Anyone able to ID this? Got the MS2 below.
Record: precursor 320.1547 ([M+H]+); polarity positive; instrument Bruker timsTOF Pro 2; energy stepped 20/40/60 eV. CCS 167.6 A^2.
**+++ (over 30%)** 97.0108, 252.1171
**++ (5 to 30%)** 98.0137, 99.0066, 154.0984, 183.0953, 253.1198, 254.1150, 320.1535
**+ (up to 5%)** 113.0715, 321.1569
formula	C15H21N5OS
smiles	O=C(NCCn1ccnc1)N1CCN(Cc2ccsc2)CC1
